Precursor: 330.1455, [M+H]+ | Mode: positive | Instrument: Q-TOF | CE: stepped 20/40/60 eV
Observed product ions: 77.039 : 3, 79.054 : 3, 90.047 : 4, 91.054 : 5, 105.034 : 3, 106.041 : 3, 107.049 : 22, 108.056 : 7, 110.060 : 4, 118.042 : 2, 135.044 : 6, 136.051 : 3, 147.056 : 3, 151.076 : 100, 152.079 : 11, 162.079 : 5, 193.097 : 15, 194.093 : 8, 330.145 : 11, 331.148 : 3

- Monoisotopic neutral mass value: 329.1376
- Report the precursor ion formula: C17H20N3O4+
- Identify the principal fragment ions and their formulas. 193.097 C10H13N2O2+, 151.076 C9H11O2+, 107.049 C7H7O+
- Fragment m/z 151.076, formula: C9H11O2+
- Which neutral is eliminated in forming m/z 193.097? C7H7NO2
- Substructure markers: 107.049 = hydroxybenzyl; 91.054 = benzyl/tropylium; 77.039 = phenyl
- Best-fit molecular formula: C17H19N3O4
- rdbe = 10
- Substructures: methoxy, benzene ring
- Compound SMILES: COc1ccc(Cc2noc(Cc3c(C)noc3C)n2)cc1OC
